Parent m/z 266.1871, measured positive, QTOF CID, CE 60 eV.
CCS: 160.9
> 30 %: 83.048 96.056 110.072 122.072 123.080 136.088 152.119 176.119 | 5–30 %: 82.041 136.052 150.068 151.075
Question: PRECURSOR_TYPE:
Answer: [M+H]+
Question: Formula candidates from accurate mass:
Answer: C11H24FN3O3 (-1.3 ppm), C14H23N3O2 (+3.0 ppm), C13H28ClNO2 (-3.9 ppm); 8 CHNOPSFCl formulas within 10 ppm
Question: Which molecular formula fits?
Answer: C14H23N3O2
Question: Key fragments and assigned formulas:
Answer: 152.119 C8H14N3+, 136.088 C7H10N3+, 110.072 C5H8N3+, 96.056 C4H6N3+, 83.048 C5H7O+
Question: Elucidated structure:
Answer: CCOC1(c2nnc3n2CC(C)(C)CC3)CCOC1
